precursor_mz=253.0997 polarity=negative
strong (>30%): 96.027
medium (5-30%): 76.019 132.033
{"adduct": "[M-H]-", "formula": "C12H15FN2O3", "fragments": "132.033 C7H4N2O-, 96.027 C5H3FN-, 76.019 C5H2N-", "smiles": "CCC(C)C(NC(=O)c1ccncc1F)C(=O)O", "instrument": "Bruker timsTOF Pro 2", "collision_energy": "40 eV", "ccs": "158.5"}
